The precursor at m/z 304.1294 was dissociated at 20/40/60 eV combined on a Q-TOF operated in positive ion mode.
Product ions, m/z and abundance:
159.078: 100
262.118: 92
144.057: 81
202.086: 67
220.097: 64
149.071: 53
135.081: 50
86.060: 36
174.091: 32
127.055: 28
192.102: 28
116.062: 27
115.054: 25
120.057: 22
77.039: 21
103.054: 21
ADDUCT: [M+H]+
NEUTRAL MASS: 303.1219
FRAGMENTS: 262.118 C13H16N3O3+; 202.086 C12H12NO2+; 144.057 C8H6N3+
FORMULA: C15H17N3O4
SMILES: COc1cccc(C2CC(O)CN2C(=O)c2noc(C)n2)c1
NAME: 5-(3-methoxyphenyl)-1-(5-methyl-1,2,4-oxadiazole-3-carbonyl)pyrrolidin-3-ol
